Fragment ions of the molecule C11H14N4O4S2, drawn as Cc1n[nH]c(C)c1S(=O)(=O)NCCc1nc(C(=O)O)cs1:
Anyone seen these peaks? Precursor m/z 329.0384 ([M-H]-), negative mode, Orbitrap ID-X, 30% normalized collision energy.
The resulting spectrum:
# m/z Abund Ion
56.9799 0.32
71.9908 0.04
77.9650 0.37 NO2S-
95.0609 1.00 C5H7N2-
98.0065 0.12 C4H4NS-
122.0719 0.03
125.0174 0.08 C5H5N2S-
141.9962 0.45 C5H4NO2S-
158.0149 0.09 C5H6N2O2S-
186.0335 0.51 C6H8N3O2S-
188.9791 0.07 C5H5N2O2S2-
285.0480 0.33 C10H13N4O2S2-
